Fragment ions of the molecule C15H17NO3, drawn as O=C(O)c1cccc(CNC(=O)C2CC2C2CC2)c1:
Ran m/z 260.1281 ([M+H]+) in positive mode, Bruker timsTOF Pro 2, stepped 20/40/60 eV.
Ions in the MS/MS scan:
strong (>30%): 135.0445 [C8H7O2+] 242.1180 [C15H16NO2+] 77.0387 [C6H5+]
medium (5-30%): 260.1283 [C15H18NO3+] 107.0498 [C7H7O+] 79.0542 [C6H7+] 119.0494 [C8H7O+] 91.0547 [C7H7+] 89.0390 [C7H5+] 81.0702 [C6H9+]
weak (<5%): 134.0608 [C8H8NO+] 109.0653 [C7H9O+] 117.0339 [C8H5O+] 65.0394 [C5H5+]
Collision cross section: 161.6
